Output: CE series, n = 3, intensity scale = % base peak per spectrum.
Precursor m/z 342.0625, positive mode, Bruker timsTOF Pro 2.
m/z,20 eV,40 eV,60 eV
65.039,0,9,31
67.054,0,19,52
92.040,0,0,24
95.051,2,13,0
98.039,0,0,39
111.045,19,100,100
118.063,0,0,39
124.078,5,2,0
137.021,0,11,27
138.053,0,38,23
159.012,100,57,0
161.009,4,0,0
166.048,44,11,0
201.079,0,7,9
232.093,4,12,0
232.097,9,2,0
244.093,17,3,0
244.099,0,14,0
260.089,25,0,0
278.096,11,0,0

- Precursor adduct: [M+H]+
- Fragment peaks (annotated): 166.048 C6H7F3NO+; 138.053 C5H7F3N+; 137.021 C5H4F3O+; 67.054 C5H7+; 65.039 C5H5+
- What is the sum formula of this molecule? C12H14F3NO5S
- Assigned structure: O=C(O)C1CN(S(=O)(=O)c2cc(C)oc2C)CC1C(F)(F)F
- What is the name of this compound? (3S,4S)-1-[(2,5-dimethylfuran-3-yl)sulfonyl]-4-(trifluoromethyl)pyrrolidine-3-carboxylic acid
